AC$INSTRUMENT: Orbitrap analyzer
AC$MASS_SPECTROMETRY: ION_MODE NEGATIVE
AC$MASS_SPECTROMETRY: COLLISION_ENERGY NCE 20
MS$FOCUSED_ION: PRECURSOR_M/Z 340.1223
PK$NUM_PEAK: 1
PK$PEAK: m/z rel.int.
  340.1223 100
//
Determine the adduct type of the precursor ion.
[M-H]-
Neutral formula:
C16H23NO5S
What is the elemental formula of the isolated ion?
C16H22NO5S-
